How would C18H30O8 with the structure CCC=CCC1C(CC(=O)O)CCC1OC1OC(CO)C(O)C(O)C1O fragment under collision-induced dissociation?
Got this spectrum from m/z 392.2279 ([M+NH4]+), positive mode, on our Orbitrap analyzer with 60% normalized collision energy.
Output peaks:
79.0540:100 93.0696:99 135.1167:84 85.0282:45 107.0853:34 83.0489:27 81.0696:20 57.0697:19 69.0332:15 97.0645:14 125.0595:11 91.0541:11 67.0540:11 95.0853:10 133.1012:10 61.0282:10 69.0697:10 107.0489:10 97.0281:10 105.0698:8
